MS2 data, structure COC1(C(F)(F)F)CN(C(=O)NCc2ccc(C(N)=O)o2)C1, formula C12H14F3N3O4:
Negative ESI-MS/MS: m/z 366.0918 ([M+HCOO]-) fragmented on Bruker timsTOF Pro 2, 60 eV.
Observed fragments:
high [> 30 %]: [82.0108 / 122.0237]
mid [5–30 %]: [75.0049 / 95.0105 / 99.0138 / 145.0223 / 165.0278]
low [≤ 5 %]: [108.0374]
